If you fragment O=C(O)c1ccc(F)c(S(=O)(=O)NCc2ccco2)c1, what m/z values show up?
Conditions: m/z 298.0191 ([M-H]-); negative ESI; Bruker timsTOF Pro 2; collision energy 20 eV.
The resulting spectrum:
111.0254 13 C6H4FO-
141.0015 24 C6H5O2S-
160.0074 56 C5H6NO3S-
170.0612 9
174.0033 44 C6H5FNO2S-
234.0229 9 C11H8NO3S-
254.0288 100 C11H9FNO3S-
298.0185 20 C12H9FNO5S-
CCS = 222.3
